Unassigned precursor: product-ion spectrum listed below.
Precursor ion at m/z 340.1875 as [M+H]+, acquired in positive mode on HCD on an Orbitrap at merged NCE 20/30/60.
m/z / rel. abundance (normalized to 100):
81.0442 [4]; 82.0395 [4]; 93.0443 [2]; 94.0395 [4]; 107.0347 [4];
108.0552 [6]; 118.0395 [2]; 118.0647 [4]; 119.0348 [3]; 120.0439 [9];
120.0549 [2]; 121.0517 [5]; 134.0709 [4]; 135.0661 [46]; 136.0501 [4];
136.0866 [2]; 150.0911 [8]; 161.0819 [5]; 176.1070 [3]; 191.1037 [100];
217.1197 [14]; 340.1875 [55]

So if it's [M+H]+, the molecule itself is 340.1875 - 1.0073 = 339.1802 Da.
17 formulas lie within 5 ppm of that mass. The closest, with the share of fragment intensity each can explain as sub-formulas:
C17H21N7O -1.6 ppm, 100%
C19H24F3NO -2.3 ppm, 60%
C14H22FN7O2 -4.9 ppm, 100%
Result: C17H21N7O (-1.6 ppm, RDBE 11). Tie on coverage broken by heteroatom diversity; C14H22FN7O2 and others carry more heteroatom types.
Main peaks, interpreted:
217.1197 C10H13N6+, loss of C7H9NO
191.1037 C8H11N6+, loss of C9H11NO
150.0911 C9H12NO+, loss of C8H10N6
120.0439 C7H6NO+, loss of C10H16N6
118.0647 C8H8N+, loss of C9H14N6O
81.0442 C4H5N2+, loss of C13H17N5O
Spectrum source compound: CCn1nnc2c(N3CCN(c4ccccc4OC)CC3)ncnc21, C17H21N7O.
